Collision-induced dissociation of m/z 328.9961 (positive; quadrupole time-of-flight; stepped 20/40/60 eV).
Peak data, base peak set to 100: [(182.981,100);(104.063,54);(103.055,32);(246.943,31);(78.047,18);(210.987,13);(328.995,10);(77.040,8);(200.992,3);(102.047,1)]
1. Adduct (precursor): [M+H]+
2. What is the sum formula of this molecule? C12H13BrN2O2S
3. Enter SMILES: Cc1ccn(S(=O)(=O)c2cc(Br)c(C)cc2C)n1
